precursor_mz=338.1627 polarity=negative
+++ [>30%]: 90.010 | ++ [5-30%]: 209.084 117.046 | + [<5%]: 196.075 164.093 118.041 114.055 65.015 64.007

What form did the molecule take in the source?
[M-H]-
Empirical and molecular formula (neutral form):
C18H21N5O2
Label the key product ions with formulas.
209.084 C12H9N4-, 118.041 C6H4N3-, 90.010 C4N3-
What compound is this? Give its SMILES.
c1cccc(-n2nc(CCCNC(=O)C3CCCO3)c(C#N)c2N)c1
Instrument:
Bruker timsTOF Pro 2
Which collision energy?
60 eV
CCS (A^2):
177.2
